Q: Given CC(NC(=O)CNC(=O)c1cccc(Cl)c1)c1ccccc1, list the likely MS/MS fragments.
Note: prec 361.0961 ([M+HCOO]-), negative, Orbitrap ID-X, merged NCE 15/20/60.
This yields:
-----
41.9981|6%
44.9978|6%
98.0118|2%
150.0112|2%
315.0894|100%
-----
